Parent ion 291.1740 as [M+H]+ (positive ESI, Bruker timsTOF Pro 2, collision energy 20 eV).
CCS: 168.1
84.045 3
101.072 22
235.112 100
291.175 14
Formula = C13H26N2O3S
Groups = lactam, sulfonamide
Smiles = CC(C)(C)CS(=O)(=O)NC1CC(=O)N(C(C)(C)C)C1
